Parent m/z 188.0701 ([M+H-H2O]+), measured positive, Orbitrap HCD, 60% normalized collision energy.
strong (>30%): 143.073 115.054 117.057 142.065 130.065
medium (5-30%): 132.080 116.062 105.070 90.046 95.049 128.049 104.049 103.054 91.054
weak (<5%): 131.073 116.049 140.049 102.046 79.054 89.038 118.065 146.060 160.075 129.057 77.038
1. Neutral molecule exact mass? 205.0739
2. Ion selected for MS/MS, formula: C11H10NO2+
3. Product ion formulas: 143.073 C10H9N+; 117.057 C8H7N+; 115.054 C9H7+
4. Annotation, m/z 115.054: C9H7+
5. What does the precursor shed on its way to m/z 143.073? CHO2
6. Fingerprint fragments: 130.065 = indolylmethyl (quinolinium)
7. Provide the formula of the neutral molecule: C11H11NO3
8. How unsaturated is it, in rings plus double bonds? 7
9. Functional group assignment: carboxylic acid, alcohol, benzene ring, indole
10. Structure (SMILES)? n1(CC(=O)O)cc(CO)c2ccccc21
